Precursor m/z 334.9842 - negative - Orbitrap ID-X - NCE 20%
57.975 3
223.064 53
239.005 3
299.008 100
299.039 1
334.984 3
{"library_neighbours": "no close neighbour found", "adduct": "[M+Cl]-", "formula": "C12H13ClN2OS2", "precursor_ion": "C12H13Cl2N2OS2-", "fragments": "299.008 C12H12ClN2OS2-, 239.005 C10H8ClN2OS-", "smiles": "O=C(CCSC1=NCCS1)Nc1ccc(Cl)cc1"}
